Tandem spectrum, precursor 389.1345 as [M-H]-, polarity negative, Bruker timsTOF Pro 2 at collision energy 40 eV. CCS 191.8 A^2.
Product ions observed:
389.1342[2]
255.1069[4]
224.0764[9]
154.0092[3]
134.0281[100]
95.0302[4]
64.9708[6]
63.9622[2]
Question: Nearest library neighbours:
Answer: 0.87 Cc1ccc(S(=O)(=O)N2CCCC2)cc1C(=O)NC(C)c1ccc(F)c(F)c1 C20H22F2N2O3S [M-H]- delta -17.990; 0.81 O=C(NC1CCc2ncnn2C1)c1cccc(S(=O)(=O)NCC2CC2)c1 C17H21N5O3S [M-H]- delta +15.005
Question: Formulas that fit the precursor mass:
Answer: C13H23N6O6P (+0.3 ppm), C20H23FN2O3S (+1.1 ppm), C25H20F2O2 (-3.5 ppm), C14H25F3N2O5S (-4.7 ppm); 136 CHNOPSFCl formulas within 10 ppm
Question: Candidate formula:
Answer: C20H23FN2O3S
Question: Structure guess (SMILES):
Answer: Cc1ccc(S(=O)(=O)N2CCCC2)cc1C(=O)NC(C)c1ccc(F)cc1
